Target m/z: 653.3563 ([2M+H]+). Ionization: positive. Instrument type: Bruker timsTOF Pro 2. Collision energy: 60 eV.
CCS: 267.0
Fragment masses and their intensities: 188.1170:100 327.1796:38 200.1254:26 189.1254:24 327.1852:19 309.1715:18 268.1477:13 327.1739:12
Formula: C18H22N4O2
Groups: amide; benzene ring; pyrrolidine; pyrazole
Smiles: CC(=O)N1CCC(C(=O)Nc2cc(-c3cc(C)cc(C)c3)n[nH]2)C1
Name: 1-acetyl-N-[3-(3,5-dimethylphenyl)-1H-pyrazol-5-yl]pyrrolidine-3-carboxamide
